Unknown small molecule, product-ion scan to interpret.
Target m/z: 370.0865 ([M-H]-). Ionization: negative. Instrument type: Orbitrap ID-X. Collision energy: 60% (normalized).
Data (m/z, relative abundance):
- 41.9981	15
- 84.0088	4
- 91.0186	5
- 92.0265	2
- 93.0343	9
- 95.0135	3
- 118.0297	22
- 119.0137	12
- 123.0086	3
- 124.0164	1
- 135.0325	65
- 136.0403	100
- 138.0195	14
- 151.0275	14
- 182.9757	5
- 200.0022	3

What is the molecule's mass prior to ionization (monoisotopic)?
371.0940
Composition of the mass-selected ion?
C18H16N3O4S-
Which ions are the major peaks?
136.0403 C7H6NO2-, 135.0325 C7H5NO2-, 118.0297 C7H4NO-
Give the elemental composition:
C18H17N3O4S
Degree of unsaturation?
12
What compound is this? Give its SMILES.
NC(=O)c1cc(S(=O)(=O)Nc2ccc3cc(C4CC4)[nH]c3c2)ccc1O
Which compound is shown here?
CD73-IN-1
